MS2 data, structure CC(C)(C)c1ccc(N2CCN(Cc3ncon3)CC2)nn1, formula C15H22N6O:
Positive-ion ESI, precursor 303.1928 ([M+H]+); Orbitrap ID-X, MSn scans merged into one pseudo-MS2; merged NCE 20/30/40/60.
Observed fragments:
mz,intensity,formula
303.1924,84,C15H23N6O+
233.1760,29,C13H21N4+
204.1495,26,C12H18N3+
189.1259,6,C11H15N3+
188.1181,5,C11H14N3+
178.1338,100,C10H16N3+
176.1182,7,C10H14N3+
174.1025,4,C10H12N3+
163.1103,27,C9H13N3+
162.1025,16,C9H12N3+
152.1180,25,C8H14N3+
148.0868,25,C8H10N3+
137.0946,8,C7H11N3+
136.0868,3,C7H10N3+
135.0916,2,C8H11N2+
122.0711,4,C6H8N3+
82.0650,10,C5H8N+
80.0493,5,C5H6N+
57.0698,8,C4H9+
56.0494,4,C3H6N+
